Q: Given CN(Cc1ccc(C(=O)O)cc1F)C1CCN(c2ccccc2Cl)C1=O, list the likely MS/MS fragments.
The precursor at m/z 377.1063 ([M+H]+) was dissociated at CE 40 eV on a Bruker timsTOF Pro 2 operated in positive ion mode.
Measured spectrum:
MZ	125.0405	140.0269	153.0355	210.0929	223.0639	292.0542
rel. int.	296	259	999	182	42	26
assignment	C7H6FO+	-	C8H6FO2+	C11H13FNO2+	-	-
Collision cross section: 188.6
